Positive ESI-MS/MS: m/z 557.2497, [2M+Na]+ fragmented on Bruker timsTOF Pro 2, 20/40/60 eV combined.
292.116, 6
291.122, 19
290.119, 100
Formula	C14H21NO2S
